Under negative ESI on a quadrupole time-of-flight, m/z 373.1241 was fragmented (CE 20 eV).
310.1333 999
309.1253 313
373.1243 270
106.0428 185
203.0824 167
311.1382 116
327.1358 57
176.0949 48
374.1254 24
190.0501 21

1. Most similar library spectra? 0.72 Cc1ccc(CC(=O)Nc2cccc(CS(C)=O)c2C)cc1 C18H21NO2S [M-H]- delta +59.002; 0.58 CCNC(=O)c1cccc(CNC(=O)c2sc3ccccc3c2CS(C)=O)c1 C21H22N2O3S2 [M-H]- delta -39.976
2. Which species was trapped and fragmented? [M-H]-
3. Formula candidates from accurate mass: C12H28ClN4O3PS (+1.5 ppm), C11H27ClN6O2S2 (-3.1 ppm), C13H21F3N2O7 (+3.5 ppm), C19H22N2O4S (+3.6 ppm), C16H18N6O5 (-6.7 ppm); 116 CHNOPSFCl formulas within 10 ppm
4. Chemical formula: C19H22N2O4S
5. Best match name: 2-[2-(4-hydroxyphenyl)acetamido]-N-{[4-(methanesulfinylmethyl)phenyl]methyl}acetamide
6. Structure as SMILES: S(C)(=O)Cc1ccc(CNC(=O)CNC(=O)Cc2ccc(O)cc2)cc1
